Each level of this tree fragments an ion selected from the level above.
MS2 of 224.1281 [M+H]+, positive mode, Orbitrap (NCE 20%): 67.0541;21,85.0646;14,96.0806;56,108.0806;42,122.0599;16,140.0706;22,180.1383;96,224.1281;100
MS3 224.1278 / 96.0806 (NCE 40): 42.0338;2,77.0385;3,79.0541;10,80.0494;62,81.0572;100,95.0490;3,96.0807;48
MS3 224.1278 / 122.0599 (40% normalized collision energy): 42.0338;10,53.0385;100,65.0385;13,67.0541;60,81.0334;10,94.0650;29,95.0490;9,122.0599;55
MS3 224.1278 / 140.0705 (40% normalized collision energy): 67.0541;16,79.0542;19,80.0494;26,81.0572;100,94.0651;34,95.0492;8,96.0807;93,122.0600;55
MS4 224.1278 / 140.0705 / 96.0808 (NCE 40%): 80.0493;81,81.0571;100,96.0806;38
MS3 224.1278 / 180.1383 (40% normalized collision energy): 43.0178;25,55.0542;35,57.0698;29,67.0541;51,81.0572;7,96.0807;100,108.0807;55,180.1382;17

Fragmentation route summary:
C12H18NO3+, minus C6H8O3 gives C6H10N+
C12H18NO3+, minus C5H10O2 gives C7H8NO+
C12H18NO3+, minus C5H8O gives C7H10NO2+, minus CO2 gives C6H10N+
C12H18NO3+, minus CO2 gives C11H18NO+
FORMULA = C12H17NO3
SMILES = Cc1cc(C(=O)O)c(C)n1C1CCOCC1
